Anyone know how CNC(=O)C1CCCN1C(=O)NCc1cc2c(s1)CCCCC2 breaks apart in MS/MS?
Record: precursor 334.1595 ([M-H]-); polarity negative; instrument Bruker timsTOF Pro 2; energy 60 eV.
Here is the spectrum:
m/z 96.0450: 0.049 C5H6NO- | m/z 97.0414: 0.041 C4H5N2O-
m/z 99.0553: 0.131 C4H7N2O- | m/z 125.0730: 0.150 C6H9N2O-
m/z 127.0868: 1.000 C6H11N2O-
Ion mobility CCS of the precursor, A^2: 189.1
